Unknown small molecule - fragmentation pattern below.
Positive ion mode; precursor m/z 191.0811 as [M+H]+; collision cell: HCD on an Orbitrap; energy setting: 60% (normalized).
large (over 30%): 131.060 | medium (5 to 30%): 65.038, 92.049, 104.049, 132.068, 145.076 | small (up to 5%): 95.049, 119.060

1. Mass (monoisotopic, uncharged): 190.0742
2. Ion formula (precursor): C10H11N2O2+
3. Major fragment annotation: 145.076 C9H9N2+, 132.068 C8H8N2+, 131.060 C8H7N2+, 119.060 C7H7N2+
4. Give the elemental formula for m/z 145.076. C9H9N2+
5. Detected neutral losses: CH2O2 (formic acid (or H2O + CO)) to 145.076, C2H4O2 (acetic acid) to 131.060
6. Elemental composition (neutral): C10H10N2O2
7. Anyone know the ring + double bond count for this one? 7
8. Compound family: Organoheterocyclic compounds > Benzimidazoles
9. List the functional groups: carboxylic acid; benzene ring; imidazole
10. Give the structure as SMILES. O=C(O)CCc1nc2ccccc2[nH]1
11. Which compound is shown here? Procodazole
